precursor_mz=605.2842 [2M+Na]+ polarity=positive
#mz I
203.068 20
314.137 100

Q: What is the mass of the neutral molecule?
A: 291.1471
Q: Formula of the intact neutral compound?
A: C16H21NO4
Q: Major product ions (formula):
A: 314.137 C16H21NNaO4+
Q: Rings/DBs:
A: 7
Q: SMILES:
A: COc1ccc(CCC(=O)N2CCCCC2C(=O)O)cc1
Q: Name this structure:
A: (2R)-1-[3-(4-methoxyphenyl)propanoyl]piperidine-2-carboxylic acid
Q: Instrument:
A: Bruker timsTOF Pro 2
Q: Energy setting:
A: 40 eV
Q: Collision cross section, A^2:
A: 221.8
